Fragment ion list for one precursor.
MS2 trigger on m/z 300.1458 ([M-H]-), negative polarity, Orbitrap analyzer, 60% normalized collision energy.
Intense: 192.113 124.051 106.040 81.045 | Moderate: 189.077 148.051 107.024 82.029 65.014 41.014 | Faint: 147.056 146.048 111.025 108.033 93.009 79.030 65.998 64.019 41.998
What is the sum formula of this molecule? C15H19N5O2. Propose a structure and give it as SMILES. [nH]1c(C)cc(=O)nc1-n1ncc(C(=O)NC2CCCC2)c1C.
